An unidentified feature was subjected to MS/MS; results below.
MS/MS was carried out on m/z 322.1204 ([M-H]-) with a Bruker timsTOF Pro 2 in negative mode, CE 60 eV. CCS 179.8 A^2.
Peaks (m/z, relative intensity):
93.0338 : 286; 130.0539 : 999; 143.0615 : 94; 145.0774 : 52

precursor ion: C18H16N3O3-
fragments: 143.0615 C9H7N2-; 130.0539 C8H6N2-; 93.0338 C6H5O-
formula: C18H17N3O3
rdbe: 12
smiles: CNC(=O)Cn1ccc2ccc(NC(=O)c3ccccc3O)cc21
name: 2-hydroxy-N-{1-[(methylcarbamoyl)methyl]-1H-indol-6-yl}benzamide
